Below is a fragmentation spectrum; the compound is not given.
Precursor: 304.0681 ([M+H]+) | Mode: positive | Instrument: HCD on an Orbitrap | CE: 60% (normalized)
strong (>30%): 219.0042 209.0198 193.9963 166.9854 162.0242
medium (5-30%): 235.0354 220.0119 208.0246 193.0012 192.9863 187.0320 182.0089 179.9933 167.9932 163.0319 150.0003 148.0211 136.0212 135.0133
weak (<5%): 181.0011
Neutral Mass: 303.0612
Fragments: 219.0042 C10H7N2S2+, 209.0198 C9H9N2S2+, 193.9963 C8H6N2S2+
Formula: C13H13N5S2
Rdbe: 10
Groups: aniline nitrogen; thioether; benzene ring; thiazole
Name: 4-(methylsulfanyl)-2-[3-(2H-1,2,3-triazol-2-yl)azetidin-1-yl]-1,3-benzothiazole
Smiles: CSc1cccc2sc(N3CC(n4nccn4)C3)nc12
